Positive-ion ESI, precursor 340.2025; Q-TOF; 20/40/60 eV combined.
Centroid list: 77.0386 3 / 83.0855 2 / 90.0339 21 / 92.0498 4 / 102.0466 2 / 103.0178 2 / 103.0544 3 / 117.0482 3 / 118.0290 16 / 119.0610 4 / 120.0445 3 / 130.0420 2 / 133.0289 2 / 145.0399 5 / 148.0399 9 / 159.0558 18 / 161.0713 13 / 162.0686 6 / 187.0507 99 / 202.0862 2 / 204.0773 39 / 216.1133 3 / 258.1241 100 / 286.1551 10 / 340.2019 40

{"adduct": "[M+H]+", "neutral_mass": "339.1947", "precursor_ion": "C20H26N3O2+", "formula": "C20H25N3O2", "groups": "amide; benzene ring", "smiles": "Cc1nnc(-c2cccc(C(=O)N(CC3CC3)C3CCCCC3)c2)o1", "name": "N-cyclohexyl-N-(cyclopropylmethyl)-3-(5-methyl-1,3,4-oxadiazol-2-yl)benzamide"}
